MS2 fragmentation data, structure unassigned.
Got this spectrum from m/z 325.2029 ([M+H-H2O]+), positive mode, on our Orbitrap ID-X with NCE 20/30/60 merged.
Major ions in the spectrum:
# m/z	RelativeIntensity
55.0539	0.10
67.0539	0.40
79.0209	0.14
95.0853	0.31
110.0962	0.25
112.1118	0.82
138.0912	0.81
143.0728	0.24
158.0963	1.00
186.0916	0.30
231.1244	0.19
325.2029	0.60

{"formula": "C19H26N4O2", "smiles": "Cc1ccc(-n2nnc(CC(=O)N3CCCC3C(C)(C)O)c2C)cc1"}
